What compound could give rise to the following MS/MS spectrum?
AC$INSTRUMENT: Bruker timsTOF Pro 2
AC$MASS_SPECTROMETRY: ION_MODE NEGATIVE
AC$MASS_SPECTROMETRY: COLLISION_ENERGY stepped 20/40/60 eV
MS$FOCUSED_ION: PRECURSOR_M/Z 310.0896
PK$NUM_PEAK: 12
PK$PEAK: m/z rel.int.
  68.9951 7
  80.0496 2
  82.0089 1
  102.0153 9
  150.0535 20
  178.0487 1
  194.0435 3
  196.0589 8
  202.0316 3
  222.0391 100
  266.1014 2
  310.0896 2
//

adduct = [M-H]-
formula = C12H16F3NO5
smiles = O=C(O)C1CC(C(F)(F)F)CCN1C(=O)OC1CCOC1
